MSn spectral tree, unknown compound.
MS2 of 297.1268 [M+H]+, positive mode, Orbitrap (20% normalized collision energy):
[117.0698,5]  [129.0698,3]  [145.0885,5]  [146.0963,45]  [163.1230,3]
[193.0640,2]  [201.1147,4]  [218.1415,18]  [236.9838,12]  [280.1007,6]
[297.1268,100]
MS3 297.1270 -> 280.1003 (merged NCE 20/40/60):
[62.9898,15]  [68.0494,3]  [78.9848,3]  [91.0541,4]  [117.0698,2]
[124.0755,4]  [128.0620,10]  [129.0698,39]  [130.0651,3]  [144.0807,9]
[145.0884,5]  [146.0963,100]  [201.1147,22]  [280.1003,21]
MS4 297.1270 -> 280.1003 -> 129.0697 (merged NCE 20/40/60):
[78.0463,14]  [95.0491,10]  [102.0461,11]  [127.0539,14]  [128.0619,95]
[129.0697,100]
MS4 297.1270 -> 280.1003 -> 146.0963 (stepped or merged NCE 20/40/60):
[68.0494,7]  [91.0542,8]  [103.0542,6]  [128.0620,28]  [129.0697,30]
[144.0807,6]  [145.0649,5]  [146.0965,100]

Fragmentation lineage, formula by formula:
C14H21N2O3S+ -(H3N)-> C14H18NO3S+ -(C4H9NO3S)-> C10H9+
C14H21N2O3S+ -(H3N)-> C14H18NO3S+ -(C4H6O3S)-> C10H12N+
Formula	C14H20N2O3S
Smiles	CC(C(=O)N1CC(N)C(c2ccccc2)C1)S(C)(=O)=O
